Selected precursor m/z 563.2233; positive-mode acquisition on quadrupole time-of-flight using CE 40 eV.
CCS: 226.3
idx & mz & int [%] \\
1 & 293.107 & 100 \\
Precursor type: [2M+Na]+. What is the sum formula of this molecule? C16H15FN2O.
